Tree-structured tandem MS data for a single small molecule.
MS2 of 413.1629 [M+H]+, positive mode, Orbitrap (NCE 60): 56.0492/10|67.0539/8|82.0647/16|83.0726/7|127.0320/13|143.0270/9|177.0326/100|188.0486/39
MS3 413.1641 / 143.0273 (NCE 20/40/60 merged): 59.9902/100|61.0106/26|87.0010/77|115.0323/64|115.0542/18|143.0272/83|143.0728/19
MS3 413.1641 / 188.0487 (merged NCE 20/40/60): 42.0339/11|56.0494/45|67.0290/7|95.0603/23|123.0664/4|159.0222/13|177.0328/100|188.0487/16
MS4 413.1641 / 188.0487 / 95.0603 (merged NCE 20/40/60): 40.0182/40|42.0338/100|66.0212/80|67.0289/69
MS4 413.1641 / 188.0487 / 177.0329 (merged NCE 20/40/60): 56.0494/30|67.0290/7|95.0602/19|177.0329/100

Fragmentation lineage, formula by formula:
C21H25N4O3S+, minus C16H18N2O2 gives C5H7N2OS+
C21H25N4O3S+, minus C15H15NO gives C6H10N3O2S+, minus CH3NO2S gives C5H7N2+
1. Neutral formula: C21H24N4O3S
2. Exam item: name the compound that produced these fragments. 1-[(1-ETHYL-1H-IMIDAZOL-4-YL)SULFONYL]-N-(NAPHTHALEN-1-YL)PIPERIDINE-4-CARBOXAMIDE
3. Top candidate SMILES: CCn1cnc(S(=O)(=O)N2CCC(C(=O)Nc3cccc4ccccc34)CC2)c1
